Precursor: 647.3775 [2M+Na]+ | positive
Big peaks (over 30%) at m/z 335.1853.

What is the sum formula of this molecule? C18H24N4O
Instrument: Bruker timsTOF Pro 2
CE: 20/40/60 eV combined
CCS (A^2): 254.8
